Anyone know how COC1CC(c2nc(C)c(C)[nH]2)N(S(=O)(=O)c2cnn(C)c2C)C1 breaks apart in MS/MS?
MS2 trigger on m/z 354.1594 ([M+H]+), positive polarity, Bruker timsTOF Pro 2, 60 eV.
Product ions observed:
# mass/charge  int  label
159.023  830
151.087  365  C8H11N2O+
147.092  991  C9H11N2+
143.028  381  C5H7N2OS+
135.092  521  C8H11N2+
123.092  1000  C7H11N2+
111.056  179
110.084  98  C6H10N2+
109.077  211  C6H9N2+
97.077  177  C5H9N2+
95.061  239  C5H7N2+
Collision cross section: 180.1
